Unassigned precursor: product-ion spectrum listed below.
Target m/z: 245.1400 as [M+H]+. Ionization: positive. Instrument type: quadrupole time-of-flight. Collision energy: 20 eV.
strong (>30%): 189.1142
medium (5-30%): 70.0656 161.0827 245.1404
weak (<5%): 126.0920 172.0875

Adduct [M+H]+ -> M = 245.1400 - 1.0073 = 244.1327 Da
Within 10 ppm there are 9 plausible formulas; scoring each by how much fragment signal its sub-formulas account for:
C13H16N4O +1.3 ppm, 100%
C11H21N2O2P -5.5 ppm, 100%
C12H21ClN2O -6.2 ppm, 100%
Tied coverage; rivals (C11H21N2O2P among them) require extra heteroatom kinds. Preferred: C13H16N4O, +1.3 ppm, RDBE 8.
Fragment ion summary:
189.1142 C10H13N4+, loss of C3H4O
172.0875 C10H10N3+, loss of C3H7NO
161.0827 C8H9N4+, loss of C5H8O
70.0656 C4H8N+, loss of C9H9N3O; pyrrolinium (proline/pyrrolidine immonium)
Matched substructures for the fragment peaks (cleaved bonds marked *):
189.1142 *N1CCC(Nc2ccc(C#N)nc2)C1
172.0875 *CCC(C*)Nc1ccc(C#N)nc1
70.0656 *C1CCN(*)C1
These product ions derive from CCC(=O)N1CCC(Nc2ccc(C#N)nc2)C1, molecular formula C13H16N4O.
Some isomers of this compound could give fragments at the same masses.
